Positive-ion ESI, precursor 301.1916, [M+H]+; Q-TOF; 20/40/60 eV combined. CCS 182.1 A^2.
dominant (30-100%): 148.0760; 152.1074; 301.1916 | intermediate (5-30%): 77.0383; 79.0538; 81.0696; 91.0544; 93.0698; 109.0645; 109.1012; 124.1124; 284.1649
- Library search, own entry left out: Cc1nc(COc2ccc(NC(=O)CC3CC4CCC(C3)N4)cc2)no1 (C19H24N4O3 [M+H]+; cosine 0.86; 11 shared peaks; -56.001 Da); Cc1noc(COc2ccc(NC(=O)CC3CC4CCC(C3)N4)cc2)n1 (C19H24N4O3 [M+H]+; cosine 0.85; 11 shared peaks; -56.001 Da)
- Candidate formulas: C18H24N2O2 (+1.8 ppm), C8H25FN8OS (-4.3 ppm), C13H25ClN6 (+4.7 ppm), C12H26F2N2O4 (-5.8 ppm), C11H21FN8O (+7.0 ppm); 17 CHNOPSFCl formulas within 10 ppm
- Elemental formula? C18H24N2O2
- Formula, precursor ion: C18H25N2O2+
- Which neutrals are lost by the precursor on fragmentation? H3N (ammonia) to 284.1649
- Key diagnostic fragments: 91.0544 = benzyl/tropylium, 77.0383 = phenyl
- Resolved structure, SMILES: O=C(CC1CC2CCC(C1)N2)Nc1ccc2c(c1)CCCO2
- Identified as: 2-{8-azabicyclo[3.2.1]octan-3-yl}-N-(3,4-dihydro-2H-1-benzopyran-6-yl)acetamide
